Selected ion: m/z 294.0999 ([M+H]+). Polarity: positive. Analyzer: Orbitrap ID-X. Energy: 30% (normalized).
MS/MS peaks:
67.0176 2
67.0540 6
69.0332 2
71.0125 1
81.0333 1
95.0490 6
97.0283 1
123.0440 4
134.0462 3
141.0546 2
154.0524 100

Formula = C12H12FN5O3
Name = Islatravir
Smiles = C1(C#C)(CO)OC(n2cnc3c(N)nc(F)nc32)CC1O
